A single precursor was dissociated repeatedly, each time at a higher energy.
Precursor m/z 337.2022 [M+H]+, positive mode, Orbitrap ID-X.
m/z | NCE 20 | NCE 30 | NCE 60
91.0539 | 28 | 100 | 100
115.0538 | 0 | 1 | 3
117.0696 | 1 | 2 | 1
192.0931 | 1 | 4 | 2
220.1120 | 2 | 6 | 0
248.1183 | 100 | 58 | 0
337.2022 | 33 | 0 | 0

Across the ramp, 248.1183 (C16H14N3+) is the base peak at the low end and 91.0539 (C7H7+) at the high end.
MS2 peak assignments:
248.1183 C16H14N3+; 91.0539 C7H7+
Formula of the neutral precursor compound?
C20H24N4O
Connectivity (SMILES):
c1ccccc1Cn1nc(CNC(C)(C)CO)c(-c2ccccc2)n1
